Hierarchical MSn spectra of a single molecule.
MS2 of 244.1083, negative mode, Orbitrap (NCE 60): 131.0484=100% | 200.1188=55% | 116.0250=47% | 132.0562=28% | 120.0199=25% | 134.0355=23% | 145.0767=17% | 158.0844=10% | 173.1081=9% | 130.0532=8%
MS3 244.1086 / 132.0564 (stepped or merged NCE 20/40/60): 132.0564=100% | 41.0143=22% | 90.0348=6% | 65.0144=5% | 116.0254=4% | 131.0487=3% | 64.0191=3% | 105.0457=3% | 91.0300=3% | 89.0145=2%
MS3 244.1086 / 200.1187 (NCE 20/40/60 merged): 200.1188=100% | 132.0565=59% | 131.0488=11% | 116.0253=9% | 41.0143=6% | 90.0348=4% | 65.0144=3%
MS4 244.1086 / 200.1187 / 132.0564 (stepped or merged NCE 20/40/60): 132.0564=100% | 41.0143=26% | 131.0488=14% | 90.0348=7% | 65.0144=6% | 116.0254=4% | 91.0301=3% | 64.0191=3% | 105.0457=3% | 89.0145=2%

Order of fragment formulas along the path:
C13H14N3O2-, minus C6H8O2 gives C7H6N3-
C13H14N3O2-, minus CO2 gives C12H14N3-, minus C5H8 gives C7H6N3-
Ion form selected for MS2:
[M-H]-
From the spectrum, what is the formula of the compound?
C13H15N3O2
Resolved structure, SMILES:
Cc1cc(C(=O)O)c2cnn(C3CCCC3)c2n1
